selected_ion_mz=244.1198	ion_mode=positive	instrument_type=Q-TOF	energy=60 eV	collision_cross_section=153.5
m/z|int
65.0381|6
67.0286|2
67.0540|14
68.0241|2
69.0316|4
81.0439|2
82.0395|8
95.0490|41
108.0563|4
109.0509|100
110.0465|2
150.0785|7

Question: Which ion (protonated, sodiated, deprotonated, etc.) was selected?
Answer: [M+H]+
Question: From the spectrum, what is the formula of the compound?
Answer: C12H13N5O
Question: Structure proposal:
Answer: Cc1cc(NC(C)c2ccco2)n2ncnc2n1
